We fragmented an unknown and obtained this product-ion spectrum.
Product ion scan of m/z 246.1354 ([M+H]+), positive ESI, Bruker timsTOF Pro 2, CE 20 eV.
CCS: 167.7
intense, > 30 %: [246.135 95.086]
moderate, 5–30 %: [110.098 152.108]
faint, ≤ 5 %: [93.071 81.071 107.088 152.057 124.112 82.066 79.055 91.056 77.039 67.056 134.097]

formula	C12H15N5O
smiles	N#Cc1ncn(CC(=O)NCC2(C3CC3)CC2)n1
